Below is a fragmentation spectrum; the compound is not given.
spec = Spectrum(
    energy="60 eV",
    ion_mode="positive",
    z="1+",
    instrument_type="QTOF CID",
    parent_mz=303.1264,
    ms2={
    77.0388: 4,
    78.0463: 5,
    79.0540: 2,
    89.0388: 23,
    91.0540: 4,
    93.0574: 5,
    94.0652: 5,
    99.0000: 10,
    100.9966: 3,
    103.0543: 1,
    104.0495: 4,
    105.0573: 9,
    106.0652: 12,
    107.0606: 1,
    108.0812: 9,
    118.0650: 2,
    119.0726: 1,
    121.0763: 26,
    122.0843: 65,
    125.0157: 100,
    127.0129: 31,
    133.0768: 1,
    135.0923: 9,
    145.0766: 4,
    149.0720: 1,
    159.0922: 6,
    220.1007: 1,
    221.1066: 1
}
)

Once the [M+H]+ adduct is accounted for, M = 303.1264 - 1.0073 = 302.1191 Da.
Elemental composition C17H19ClN2O (+1.8 ppm, RDBE 9), picked from 44 formulas within 10 ppm.
Observed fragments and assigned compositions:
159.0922 C10H11N2+, loss of C7H9ClO
135.0923 C8H11N2+, loss of C9H9ClO
125.0157 C7H6Cl+, loss of C10H14N2O; chlorobenzyl
122.0843 C7H10N2+, loss of C10H10ClO
121.0763 C7H9N2+, loss of C10H11ClO
108.0812 C7H10N+, loss of C10H10ClNO
106.0652 C7H8N+, loss of C10H12ClNO
105.0573 C7H7N+, loss of C10H13ClNO
89.0388 C7H5+, loss of C10H15ClN2O
Fragment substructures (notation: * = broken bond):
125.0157 *Cc1ccc(Cl)cc1
122.0843 *Nc1ccc(C)cc1N*
121.0763 *Nc1ccc(C)cc1N*
Our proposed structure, CCNc1cc(C)ccc1NC(=O)Cc1ccc(Cl)cc1, matches the formula C17H19ClN2O.
